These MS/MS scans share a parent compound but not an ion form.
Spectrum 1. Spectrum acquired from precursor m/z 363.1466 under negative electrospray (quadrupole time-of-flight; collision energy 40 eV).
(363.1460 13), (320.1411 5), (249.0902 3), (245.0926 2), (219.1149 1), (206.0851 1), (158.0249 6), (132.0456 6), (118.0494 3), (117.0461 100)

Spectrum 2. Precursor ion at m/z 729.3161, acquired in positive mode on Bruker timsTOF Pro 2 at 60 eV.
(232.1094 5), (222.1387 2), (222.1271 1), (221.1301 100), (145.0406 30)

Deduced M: 364.1539 from 363.1466 as [M-H]-, 364.1544 from 729.3161 as [2M+H]+.
Formula: C20H20N4O3
Fragments: from the [M-H]- precursor, 320.1411 C19H18N3O2-; 158.0249 C9H4NO2-; 132.0456 C8H6NO-; 117.0461 C7H5N2-
Smiles: c1ccc2c(C(=O)Nc3ccc(CC(=O)N4CCOCC4)cc3)n[nH]c2c1
